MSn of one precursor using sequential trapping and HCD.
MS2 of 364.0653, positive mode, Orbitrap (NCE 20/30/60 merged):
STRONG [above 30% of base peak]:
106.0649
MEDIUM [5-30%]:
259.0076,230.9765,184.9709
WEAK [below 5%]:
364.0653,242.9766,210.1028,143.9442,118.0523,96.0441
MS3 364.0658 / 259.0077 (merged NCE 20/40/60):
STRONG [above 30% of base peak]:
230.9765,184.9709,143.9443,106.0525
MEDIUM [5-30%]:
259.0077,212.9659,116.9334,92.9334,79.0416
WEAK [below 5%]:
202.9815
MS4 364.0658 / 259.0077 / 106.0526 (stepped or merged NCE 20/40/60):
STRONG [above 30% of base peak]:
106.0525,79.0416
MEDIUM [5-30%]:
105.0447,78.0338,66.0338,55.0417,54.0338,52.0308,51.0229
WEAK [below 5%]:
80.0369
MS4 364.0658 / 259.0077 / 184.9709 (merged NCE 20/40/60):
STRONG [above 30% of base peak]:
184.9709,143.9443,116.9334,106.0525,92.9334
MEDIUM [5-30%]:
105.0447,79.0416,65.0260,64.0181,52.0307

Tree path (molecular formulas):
C16H19BrN3O2+, minus C7H7N gives C9H12BrN2O2+, minus C3H6O2 gives C6H6BrN2+
Fragmented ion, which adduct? [M+H]+. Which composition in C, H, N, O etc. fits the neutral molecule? C16H18BrN3O2. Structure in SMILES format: CCOC(=O)c1nc(N(C)CCc2ccccn2)ccc1Br. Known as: ethyl 3-bromo-6-{methyl[2-(pyridin-2-yl)ethyl]amino}pyridine-2-carboxylate.
